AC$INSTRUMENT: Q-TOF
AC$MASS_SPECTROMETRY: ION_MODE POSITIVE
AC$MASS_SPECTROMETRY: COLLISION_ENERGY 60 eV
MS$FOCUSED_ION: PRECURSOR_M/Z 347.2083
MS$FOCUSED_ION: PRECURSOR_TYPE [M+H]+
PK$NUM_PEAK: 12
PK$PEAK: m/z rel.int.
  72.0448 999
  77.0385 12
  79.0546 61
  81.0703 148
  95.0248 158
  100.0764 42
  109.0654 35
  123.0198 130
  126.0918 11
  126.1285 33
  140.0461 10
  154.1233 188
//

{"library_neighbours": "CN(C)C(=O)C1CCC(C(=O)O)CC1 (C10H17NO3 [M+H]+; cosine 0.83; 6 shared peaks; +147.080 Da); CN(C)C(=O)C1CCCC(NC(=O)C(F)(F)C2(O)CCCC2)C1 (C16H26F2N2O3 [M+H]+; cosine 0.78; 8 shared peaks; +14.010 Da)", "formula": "C18H26N4O3", "groups": "amide", "smiles": "n1cc(C(=O)NC2CCCC(C(=O)N(C)C)C2)ncc1OCC1CC1"}
